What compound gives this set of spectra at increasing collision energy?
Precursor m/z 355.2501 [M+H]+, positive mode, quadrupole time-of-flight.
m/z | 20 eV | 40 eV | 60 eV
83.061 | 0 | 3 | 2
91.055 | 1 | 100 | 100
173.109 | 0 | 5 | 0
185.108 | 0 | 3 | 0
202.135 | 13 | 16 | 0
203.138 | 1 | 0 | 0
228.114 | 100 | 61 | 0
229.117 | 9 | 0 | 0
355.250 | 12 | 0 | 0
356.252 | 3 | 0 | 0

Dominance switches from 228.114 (C13H14N3O+) to 91.055 (C7H7+) across the collision energy range.
From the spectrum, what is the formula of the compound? C21H30N4O. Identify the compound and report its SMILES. CCC1CCC(NC(=O)NCCc2nccn2Cc2ccccc2)CC1.
